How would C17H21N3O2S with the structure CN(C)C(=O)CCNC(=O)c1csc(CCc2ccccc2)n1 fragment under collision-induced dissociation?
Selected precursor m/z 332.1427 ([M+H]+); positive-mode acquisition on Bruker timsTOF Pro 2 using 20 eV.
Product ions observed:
287.085 [100]
245.075 [39]
233.075 [17]
332.143 [9]
216.050 [9]
234.067 [4]
215.064 [4]
Ion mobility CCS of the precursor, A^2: 180.8
